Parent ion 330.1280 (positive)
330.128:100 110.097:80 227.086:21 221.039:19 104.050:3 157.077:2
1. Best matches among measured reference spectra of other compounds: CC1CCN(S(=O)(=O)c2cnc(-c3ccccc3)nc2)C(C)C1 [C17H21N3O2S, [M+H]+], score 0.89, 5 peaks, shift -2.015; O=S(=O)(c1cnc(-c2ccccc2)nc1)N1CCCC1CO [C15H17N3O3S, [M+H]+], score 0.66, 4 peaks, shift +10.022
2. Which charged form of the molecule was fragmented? [M+H]+
3. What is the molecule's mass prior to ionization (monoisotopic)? 329.1198
4. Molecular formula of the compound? C17H19N3O2S
5. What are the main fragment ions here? 221.039 C10H9N2O2S+, 110.097 C7H12N+
6. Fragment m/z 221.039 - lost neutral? C7H11N
7. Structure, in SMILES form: O=S(=O)(c1cnc(-c2ccccc2)nc1)N1CCCC2(CC2)C1
8. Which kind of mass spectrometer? Bruker timsTOF Pro 2
9. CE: 20 eV
10. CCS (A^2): 181.3
